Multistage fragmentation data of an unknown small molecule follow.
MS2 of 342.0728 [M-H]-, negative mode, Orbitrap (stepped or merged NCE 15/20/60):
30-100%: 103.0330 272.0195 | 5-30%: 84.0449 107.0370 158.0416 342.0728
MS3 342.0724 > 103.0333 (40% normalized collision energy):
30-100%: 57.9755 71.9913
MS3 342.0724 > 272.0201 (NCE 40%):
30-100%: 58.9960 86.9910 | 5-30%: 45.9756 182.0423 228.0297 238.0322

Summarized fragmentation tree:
C14H14F2N3O3S- -(C11H7F2NO3)-> C3H7N2S-
C14H14F2N3O3S- -(C3H6N2)-> C11H8F2NO3S-
{"formula": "C14H15F2N3O3S", "smiles": "CN=C1SC(CC(=O)Nc2ccc(OC(F)F)cc2)C(=O)N1C"}
